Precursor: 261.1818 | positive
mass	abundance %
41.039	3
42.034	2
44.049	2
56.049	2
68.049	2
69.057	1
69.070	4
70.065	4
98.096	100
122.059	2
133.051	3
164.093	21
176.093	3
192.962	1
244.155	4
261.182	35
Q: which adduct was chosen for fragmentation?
[M+H]+
Possible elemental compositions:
C13H20N6 (-1.6 ppm), C15H23F3 (-2.5 ppm), C12H24N2O4 (+3.5 ppm)
Give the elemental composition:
C13H20N6
What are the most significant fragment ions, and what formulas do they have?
164.093 C7H10N5+; 98.096 C6H12N+; 69.070 C5H9+
Enter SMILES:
c1nc(N(C)CC2CCNCC2)c2cnn(C)c2n1
Instrument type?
Orbitrap ID-X, MSn scans merged into one pseudo-MS2
CE:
NCE 20/30/40/60 merged
